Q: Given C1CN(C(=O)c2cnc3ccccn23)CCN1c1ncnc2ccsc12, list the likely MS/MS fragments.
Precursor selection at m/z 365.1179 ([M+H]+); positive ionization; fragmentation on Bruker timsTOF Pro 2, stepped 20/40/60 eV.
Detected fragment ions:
m/z (Th):
365.1196 145.0408 247.0658 117.0458 90.0349 214.0986 204.0601 178.0444 188.0829 151.0334 205.0571 119.0616
Intensity:
100 99 13 12 7 6 6 4 4 3 2 2
Collision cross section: 188.0
